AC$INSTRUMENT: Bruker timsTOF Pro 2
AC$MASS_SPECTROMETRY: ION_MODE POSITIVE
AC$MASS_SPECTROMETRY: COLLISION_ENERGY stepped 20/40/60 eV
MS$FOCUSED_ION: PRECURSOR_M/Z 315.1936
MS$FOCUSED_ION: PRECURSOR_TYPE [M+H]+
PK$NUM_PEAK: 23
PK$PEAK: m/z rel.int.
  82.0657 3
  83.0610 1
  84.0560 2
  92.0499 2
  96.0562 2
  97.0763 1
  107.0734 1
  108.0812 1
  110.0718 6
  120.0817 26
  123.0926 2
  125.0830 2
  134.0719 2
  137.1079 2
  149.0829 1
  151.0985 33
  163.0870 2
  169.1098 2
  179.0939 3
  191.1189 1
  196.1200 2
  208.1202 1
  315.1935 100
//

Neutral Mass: 314.1855
Precursor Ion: C16H23N6O+
Fragments: 179.0939 C8H11N4O+; 151.0985 C7H11N4+; 120.0817 C8H10N+; 110.0718 C5H8N3+
Formula: C16H22N6O
Rdbe: 9
Smiles: Cc1ccc(CCNC(=O)C2Cn3c(C)nnc3CN2C)nc1
Name: 3,7-dimethyl-N-[2-(5-methylpyridin-2-yl)ethyl]-5H,6H,7H,8H-[1,2,4]triazolo[4,3-a]pyrazine-6-carboxamide
